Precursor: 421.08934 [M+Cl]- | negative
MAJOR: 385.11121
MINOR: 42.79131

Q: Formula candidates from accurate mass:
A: C22H18N4OS (-0.5 ppm), C15H25Cl2F5O (-0.8 ppm), C14H22N6O3S2 (+1.2 ppm), C14H20ClFN8S (-1.2 ppm), C13H24ClF5N2OS (-4.8 ppm); 75 CHNOPSFCl formulas within 5 ppm
Q: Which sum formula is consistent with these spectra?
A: C22H18N4OS
Q: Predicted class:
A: Thioethers / Aryl thioethers
Q: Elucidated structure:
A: CNC(=O)c1ccccc1Sc1ccc2c(C=Cc3ccccn3)n[nH]c2c1
Q: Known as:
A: Axitinib
Q: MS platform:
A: Orbitrap ID-X
Q: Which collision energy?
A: NCE 15%
